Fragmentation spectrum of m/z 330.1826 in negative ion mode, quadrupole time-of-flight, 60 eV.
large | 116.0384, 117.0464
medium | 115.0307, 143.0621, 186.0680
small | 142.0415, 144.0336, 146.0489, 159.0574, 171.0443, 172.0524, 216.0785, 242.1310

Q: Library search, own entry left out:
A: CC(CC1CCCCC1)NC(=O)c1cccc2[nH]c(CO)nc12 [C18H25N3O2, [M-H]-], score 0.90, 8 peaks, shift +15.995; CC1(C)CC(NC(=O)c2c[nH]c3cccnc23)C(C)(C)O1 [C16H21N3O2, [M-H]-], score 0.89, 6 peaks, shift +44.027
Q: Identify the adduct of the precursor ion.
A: [M-H]-
Q: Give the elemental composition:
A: C18H25N3O3
Q: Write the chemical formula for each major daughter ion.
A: 186.0680 C10H8N3O-, 117.0464 C7H5N2-, 116.0384 C7H4N2-
Q: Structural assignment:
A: CCC1(CC)C(NC(=O)c2ccc3[nH]c(CO)nc3c2)CC1OC
Q: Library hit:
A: N-(2,2-diethyl-3-methoxycyclobutyl)-2-(hydroxymethyl)-1H-1,3-benzodiazole-5-carboxamide
